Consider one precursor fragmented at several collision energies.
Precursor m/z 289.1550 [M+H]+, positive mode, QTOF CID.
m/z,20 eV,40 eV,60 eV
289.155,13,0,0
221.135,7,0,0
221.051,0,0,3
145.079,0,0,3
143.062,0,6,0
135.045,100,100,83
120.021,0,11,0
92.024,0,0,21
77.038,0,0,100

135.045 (C8H7O2+) is most intense at low collision energy but is overtaken by 77.038 (C6H5+) at high collision energy.
Which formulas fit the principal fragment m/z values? 135.045 C8H7O2+; 120.021 C7H4O2+; 77.038 C6H5+
Deduce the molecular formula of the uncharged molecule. C16H20N2O3
Putative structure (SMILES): COc1ccccc1C(=O)N1CCN(C(=O)C2CC2)CC1
